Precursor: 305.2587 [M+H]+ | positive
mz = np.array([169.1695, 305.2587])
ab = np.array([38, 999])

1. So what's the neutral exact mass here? 304.2515
2. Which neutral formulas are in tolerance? C19H32N2O (-0.1 ppm), C16H33FN2O2 (-3.9 ppm), C12H29FN8 (+4.9 ppm)
3. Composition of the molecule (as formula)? C19H32N2O
4. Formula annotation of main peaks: 169.1695 C10H21N2+
5. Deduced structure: Cc1ccc(C)c(OCCCCCN2CCN(C)CC2)c1C
6. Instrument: Orbitrap ID-X
7. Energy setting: NCE 20%
